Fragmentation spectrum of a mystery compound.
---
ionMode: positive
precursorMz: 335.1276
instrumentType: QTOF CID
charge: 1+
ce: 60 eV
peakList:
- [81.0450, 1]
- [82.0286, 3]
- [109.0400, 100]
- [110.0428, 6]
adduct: [M+H]+
formula: C16H19ClN4O2
smiles: Clc1cc(NC(=O)c2cnn(C)c2)ccc1CN1CCOCC1
